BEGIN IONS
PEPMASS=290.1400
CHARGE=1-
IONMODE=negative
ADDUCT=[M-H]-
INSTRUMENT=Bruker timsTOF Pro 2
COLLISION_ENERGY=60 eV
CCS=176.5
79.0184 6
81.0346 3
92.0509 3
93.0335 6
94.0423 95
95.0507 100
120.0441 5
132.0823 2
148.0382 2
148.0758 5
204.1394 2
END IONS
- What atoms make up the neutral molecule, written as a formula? C16H21NO4
- Propose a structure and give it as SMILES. Cc1cc(C(=O)N2C(C(=O)O)CC3CCCCC32)oc1C
